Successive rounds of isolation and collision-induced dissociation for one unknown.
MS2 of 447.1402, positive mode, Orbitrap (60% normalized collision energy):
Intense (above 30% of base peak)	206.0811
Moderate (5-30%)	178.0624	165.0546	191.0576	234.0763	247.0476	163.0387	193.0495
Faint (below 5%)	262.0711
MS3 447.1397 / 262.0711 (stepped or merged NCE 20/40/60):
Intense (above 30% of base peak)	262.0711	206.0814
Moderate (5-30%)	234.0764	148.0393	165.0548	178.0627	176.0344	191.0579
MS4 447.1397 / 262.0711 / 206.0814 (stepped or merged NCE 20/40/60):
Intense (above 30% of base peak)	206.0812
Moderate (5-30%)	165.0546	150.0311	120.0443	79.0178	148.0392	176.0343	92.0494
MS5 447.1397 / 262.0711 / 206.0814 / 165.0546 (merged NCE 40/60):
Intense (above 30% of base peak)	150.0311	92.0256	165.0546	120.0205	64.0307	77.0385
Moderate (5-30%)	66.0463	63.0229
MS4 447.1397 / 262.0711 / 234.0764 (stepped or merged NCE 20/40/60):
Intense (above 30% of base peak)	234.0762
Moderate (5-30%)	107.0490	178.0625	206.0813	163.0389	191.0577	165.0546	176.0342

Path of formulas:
C21H23N2O9+, minus C8H11NO4 gives C13H12NO5+, minus C2O2 gives C11H12NO3+, minus C2H3N gives C9H9O3+
C21H23N2O9+, minus C8H11NO4 gives C13H12NO5+, minus CO gives C12H12NO4+
Question: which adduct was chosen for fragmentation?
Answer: [M+H]+
Question: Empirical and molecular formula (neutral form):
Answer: C21H22N2O9
Question: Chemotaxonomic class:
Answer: Coumarins and derivatives
Question: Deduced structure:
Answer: OC12CC(C(=O)N(C)c3cc4ccc(OC)c(OC)c4oc3=O)=NOC1C(O)C=CC2O
Question: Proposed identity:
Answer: trichodermamide C
